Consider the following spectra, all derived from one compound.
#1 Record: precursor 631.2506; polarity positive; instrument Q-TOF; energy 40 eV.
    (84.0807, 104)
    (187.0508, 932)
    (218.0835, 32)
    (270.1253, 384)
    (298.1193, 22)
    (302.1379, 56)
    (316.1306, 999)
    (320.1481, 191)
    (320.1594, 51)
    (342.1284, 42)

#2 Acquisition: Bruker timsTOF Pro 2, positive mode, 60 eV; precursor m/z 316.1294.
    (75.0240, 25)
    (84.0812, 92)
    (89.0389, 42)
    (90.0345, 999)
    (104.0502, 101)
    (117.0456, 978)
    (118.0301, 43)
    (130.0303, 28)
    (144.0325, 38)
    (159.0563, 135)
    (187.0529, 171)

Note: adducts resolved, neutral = 315.1217 from 631.2506 as [2M+H]+; 315.1221 from 316.1294 as [M+H]+.
{"formula": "C16H17N3O4", "fragments": "from the [2M+H]+ precursor, 316.1306 C16H18N3O4+; 270.1253 C15H16N3O2+; 187.0508 C10H7N2O2+; 84.0807 C5H10N+", "smiles": "Cc1nc(-c2cccc(C(=O)N3CCCCC3C(=O)O)c2)no1", "name": "(2R)-1-[3-(5-methyl-1,2,4-oxadiazol-3-yl)benzoyl]piperidine-2-carboxylic acid"}
